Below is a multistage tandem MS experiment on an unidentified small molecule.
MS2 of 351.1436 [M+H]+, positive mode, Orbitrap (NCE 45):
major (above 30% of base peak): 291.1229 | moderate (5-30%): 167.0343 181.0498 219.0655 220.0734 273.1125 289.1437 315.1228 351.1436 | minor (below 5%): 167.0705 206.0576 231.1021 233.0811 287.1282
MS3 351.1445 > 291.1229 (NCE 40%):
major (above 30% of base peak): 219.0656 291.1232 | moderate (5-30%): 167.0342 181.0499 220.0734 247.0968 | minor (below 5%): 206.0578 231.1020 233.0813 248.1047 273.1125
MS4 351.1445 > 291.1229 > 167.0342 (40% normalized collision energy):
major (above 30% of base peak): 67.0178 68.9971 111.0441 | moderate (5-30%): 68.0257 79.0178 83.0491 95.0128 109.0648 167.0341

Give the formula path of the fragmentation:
C18H23O7+ -(C2H4O2)-> C16H19O5+
Q: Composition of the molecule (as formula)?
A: C18H22O7
Q: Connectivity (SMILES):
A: COc1cc(OC)c2c(=O)cc(CC(O)CCCCC(=O)O)oc2c1
Q: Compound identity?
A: 7-(5,7-Dimethoxy-4-oxochromen-2-yl)-6-hydroxyheptanoic acid
